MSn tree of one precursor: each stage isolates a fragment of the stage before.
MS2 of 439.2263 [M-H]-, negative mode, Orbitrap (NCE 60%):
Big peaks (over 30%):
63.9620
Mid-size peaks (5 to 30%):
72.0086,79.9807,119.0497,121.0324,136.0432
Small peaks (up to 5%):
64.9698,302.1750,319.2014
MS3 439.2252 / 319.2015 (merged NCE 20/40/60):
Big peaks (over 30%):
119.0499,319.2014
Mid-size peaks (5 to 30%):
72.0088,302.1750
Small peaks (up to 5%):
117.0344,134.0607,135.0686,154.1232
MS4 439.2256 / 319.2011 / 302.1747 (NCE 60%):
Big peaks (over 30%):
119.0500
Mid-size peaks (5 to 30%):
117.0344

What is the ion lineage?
C22H35N2O5S-, minus C4H8O2S gives C18H27N2O3-, minus H3N gives C18H24NO3-
Question: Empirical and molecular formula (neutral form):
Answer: C22H36N2O5S
Question: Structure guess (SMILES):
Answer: CCCCS(=O)(=O)NC(Cc1ccc(OCCCCC2CCNCC2)cc1)C(=O)O
Question: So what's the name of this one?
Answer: tirofiban
